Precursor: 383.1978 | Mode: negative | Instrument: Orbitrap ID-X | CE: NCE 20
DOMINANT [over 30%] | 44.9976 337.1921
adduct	[M+HCOO]-
formula	C21H26N2O2
precursor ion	C22H27N2O4-
fragments	337.1921 C21H25N2O2-
smiles	CC(NC(=O)CCCC(=O)NC(C)c1ccccc1)c1ccccc1
